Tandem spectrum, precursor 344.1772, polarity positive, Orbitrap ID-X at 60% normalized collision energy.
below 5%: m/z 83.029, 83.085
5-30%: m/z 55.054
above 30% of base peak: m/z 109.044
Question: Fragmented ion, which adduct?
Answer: [M+H]+
Question: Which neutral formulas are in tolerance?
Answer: C19H22FN3O2 (+0.9 ppm), C12H30N3O4PS (+1.3 ppm), C16H23F2N3O3 (-2.4 ppm), C9H23F2N9OS (-4.4 ppm); 22 CHNOPSFCl formulas within 5 ppm
Question: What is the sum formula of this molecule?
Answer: C19H22FN3O2
Question: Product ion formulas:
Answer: 109.044 C7H6F+; 55.054 C4H7+
Question: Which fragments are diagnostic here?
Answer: 109.044 = fluorobenzyl
Question: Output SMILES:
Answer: Cn1nc(C(=O)N(Cc2ccccc2F)C2CCCCC2)ccc1=O
